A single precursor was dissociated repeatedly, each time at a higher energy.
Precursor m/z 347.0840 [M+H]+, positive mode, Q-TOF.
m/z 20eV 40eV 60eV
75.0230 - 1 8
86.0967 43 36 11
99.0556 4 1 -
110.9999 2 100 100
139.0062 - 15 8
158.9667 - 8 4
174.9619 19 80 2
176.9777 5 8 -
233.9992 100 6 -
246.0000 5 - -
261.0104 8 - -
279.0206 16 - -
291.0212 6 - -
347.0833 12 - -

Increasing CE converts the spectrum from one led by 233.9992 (C8H9ClNO3S+) to one led by 110.9999 (C6H4Cl+).
Formula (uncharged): C14H19ClN2O4S
Annotated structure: CC1(C)CC1NC(=O)C(CO)NS(=O)(=O)c1ccc(Cl)cc1
